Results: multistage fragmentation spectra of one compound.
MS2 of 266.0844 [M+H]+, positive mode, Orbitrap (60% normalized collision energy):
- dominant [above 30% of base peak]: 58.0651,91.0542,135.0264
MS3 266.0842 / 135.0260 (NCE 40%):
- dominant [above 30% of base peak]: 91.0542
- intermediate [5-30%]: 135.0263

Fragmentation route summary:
C13H16NO3S+, minus C5H9NO3 gives C8H7S+
{"formula": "C13H15NO3S", "smiles": "CC(C)(NC(=O)C1CSc2ccccc21)C(=O)O"}
